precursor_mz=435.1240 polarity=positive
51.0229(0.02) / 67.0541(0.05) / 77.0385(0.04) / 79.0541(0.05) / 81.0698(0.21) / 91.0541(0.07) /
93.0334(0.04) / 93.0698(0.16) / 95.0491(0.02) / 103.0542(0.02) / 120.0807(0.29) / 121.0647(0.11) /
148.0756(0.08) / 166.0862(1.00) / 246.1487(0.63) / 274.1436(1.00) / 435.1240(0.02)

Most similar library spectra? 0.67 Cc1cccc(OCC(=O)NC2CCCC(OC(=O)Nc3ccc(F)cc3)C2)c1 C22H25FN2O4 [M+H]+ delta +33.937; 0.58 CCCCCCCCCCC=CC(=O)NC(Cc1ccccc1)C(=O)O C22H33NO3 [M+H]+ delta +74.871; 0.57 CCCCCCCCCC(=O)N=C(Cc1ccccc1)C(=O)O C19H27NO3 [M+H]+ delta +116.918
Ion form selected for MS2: [M+H]+
Possible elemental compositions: C22H24Cl2N2O3 (+0.7 ppm), C11H27N6O6PS2 (-0.9 ppm), C17H17F2N8O2P (-3.0 ppm); 138 CHNOPSFCl formulas within 5 ppm
Which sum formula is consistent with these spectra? C22H24Cl2N2O3
Annotated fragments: 274.1436 C16H20NO3+; 246.1487 C15H20NO2+; 166.0862 C9H12NO2+; 148.0756 C9H10NO+; 121.0647 C8H9O+; 120.0807 C8H10N+; 93.0698 C7H9+; 81.0698 C6H9+
Structure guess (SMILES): O=C(Nc1ccc(Cl)c(Cl)c1)C1CCC(N2C(=O)C3C4CCC(C4)C3C2=O)CC1
Which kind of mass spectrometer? Orbitrap ID-X, MSn scans merged into one pseudo-MS2
Energy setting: merged NCE 20/30/40/60
